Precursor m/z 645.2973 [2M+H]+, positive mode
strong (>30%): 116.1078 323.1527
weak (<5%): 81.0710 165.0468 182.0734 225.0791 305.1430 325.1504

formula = C17H23ClN2O2
fragments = 323.1527 C17H24ClN2O2+, 225.0791 C11H14ClN2O+, 116.1078 C6H14NO+
groups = alcohol, urea, benzene ring, aryl chloride
smiles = O=C(NC1CCC(CO)C1)NC1CC(c2cccc(Cl)c2)C1
name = 3-[3-(3-chlorophenyl)cyclobutyl]-1-[(1S,3R)-3-(hydroxymethyl)cyclopentyl]urea
instrument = Bruker timsTOF Pro 2
collision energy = 40 eV
ccs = 264.6
